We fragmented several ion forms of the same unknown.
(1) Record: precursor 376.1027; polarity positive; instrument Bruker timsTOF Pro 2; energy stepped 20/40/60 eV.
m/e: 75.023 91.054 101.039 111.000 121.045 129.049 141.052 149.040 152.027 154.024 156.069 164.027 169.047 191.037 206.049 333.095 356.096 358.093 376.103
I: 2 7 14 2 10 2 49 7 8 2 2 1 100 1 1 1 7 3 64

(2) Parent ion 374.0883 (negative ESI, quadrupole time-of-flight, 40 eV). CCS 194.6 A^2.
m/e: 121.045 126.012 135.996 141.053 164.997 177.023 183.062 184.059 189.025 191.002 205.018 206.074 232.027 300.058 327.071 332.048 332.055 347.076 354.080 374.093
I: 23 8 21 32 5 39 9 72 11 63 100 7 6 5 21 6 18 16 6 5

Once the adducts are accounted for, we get 375.0954 from 376.1027 as [M+H]+; 375.0956 from 374.0883 as [M-H]-.
FORMULA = C19H16ClF2N3O
FRAGMENTS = from the [M+H]+ precursor, 169.047 C9H7F2O+; 149.040 C9H6FO+; 141.052 C8H7F2+; 121.045 C8H6F+; 101.039 C8H5+
SMILES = Cc1c(NC(=O)c2ccc(C(C)(F)F)cc2)cnn1-c1ccc(Cl)cc1
NAME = N-[1-(4-chlorophenyl)-5-methyl-1H-pyrazol-4-yl]-4-(1,1-difluoroethyl)benzamide
